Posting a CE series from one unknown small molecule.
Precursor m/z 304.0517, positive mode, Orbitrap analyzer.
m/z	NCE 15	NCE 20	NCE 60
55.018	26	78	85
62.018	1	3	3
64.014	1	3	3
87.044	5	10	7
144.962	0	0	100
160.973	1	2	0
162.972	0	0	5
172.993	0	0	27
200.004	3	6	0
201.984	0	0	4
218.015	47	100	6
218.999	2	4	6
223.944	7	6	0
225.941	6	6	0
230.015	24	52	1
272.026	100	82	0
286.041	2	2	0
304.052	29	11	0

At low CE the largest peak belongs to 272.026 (C10H11ClN3O2S+); by high CE, 144.962 (C4H2ClN2S+) is largest.
{"adduct": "[M+H]+", "formula": "C11H14ClN3O3S", "smiles": "CCSc1ncc(Cl)c(C(=O)NCCC(=O)OC)n1"}
